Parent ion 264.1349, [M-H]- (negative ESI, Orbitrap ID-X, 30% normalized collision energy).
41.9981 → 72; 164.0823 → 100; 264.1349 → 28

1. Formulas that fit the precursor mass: C11H21F2N3S (-0.9 ppm), C8H20ClN7O (+1.5 ppm), C13H19N3O3 (-1.8 ppm), C7H20N7O2P (+2.1 ppm), C13H22ClF2N (+4.9 ppm)
2. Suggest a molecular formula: C13H19N3O3
3. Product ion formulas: 164.0823 C8H10N3O-, 41.9981 CNO-
4. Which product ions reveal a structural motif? 41.9981 = cyanate
5. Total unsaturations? 6
6. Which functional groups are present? carboxylic acid, amide, pyrimidine
7. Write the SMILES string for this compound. CC(C)c1ncncc1C(=O)NCC(C)(C)C(=O)O
8. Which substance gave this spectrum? 2,2-dimethyl-3-{[4-(propan-2-yl)pyrimidin-5-yl]formamido}propanoic acid
